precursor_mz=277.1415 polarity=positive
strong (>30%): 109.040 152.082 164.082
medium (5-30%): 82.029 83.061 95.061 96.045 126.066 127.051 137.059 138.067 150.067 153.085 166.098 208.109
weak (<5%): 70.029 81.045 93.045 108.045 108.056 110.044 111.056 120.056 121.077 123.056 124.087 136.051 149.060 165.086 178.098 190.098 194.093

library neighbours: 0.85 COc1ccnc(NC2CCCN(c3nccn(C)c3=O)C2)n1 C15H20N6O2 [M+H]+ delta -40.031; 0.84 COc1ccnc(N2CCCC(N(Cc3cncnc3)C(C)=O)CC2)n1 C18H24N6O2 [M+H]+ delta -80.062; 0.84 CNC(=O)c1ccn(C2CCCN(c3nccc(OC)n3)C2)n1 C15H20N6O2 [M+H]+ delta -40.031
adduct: [M+H]+
formula: C12H16N6O2
fragments: 208.109 C10H14N3O2+, 164.082 C8H10N3O+, 152.082 C7H10N3O+, 138.067 C6H8N3O+, 109.040 C5H5N2O+
smiles: COc1ccnc(N2CCOC(Cn3cncn3)C2)n1
instrument: Bruker timsTOF Pro 2
collision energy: 40 eV
ccs: 158.1
